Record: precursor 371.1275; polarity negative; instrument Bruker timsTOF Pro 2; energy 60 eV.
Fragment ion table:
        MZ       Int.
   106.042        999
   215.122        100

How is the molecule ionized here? [M+HCOO]-. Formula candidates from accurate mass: C18H18F4O (-0.2 ppm), C15H22N2O4S (-2.2 ppm), C13H16F2N6O2 (-3.0 ppm), C15H19F5O2 (-3.8 ppm), C18H24ClFS (+6.7 ppm); 52 CHNOPSFCl formulas within 10 ppm. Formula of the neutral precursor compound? C15H22N2O4S. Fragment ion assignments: 106.042 C7H6O-. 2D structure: S(C)(=O)(=O)N1CCC(NC(=O)Cc2ccccc2OC)CC1.
